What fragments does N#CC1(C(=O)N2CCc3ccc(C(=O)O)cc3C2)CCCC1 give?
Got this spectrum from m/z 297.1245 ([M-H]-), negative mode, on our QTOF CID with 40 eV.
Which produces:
above 30% of base peak: 94.0663 [C6H8N-], 157.0760 [C10H9N2-], 253.1349 [C16H17N2O-]
5-30%: 92.0515 [C6H6N-], 130.0645 [C9H8N-], 132.0803 [C9H10N-], 155.0598
below 5%: 144.0447 [C9H6NO-]
Ion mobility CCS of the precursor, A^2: 180.4
